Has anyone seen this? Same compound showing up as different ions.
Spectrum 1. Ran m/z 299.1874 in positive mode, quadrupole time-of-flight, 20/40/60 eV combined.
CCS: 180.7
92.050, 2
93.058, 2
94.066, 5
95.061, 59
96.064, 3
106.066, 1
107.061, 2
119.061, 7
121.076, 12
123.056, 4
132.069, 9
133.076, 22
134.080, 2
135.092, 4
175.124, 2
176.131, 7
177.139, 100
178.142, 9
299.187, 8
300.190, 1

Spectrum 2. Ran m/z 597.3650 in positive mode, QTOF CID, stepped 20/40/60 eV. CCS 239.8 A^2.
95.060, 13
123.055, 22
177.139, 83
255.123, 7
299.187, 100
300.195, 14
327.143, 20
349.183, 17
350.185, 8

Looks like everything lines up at 298.1801 from 299.1874 as [M+H]+, 298.1789 from 597.3650 as [2M+H]+ neutral.
Top-ranked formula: C17H22N4O
Formula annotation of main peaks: from the [2M+H]+ precursor, 299.187 C17H23N4O+, 255.123 C14H15N4O+, 177.139 C11H17N2+, 123.055 C6H7N2O+, 95.060 C5H7N2+
SMILES: CC(C)C1CN(C(=O)Cc2cnn(C)c2)c2ccccc2N1
